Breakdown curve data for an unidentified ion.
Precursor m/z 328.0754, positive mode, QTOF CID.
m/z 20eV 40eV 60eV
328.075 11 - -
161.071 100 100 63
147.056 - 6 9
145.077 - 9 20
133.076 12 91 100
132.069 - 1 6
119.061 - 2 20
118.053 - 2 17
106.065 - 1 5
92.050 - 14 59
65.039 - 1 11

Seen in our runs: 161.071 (C9H9N2O+) tops the low-energy scan, 133.076 (C8H9N2+) tops the high-energy scan.
ADDUCT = [M+H]+
FRAGMENTS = 161.071 C9H9N2O+; 145.077 C9H9N2+; 133.076 C8H9N2+; 119.061 C7H7N2+; 118.053 C7H6N2+; 92.050 C6H6N+
FORMULA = C16H13N3O3S
SMILES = c1cccc2c1N(C)C(=O)CN2S(=O)(=O)c1cccc(C#N)c1
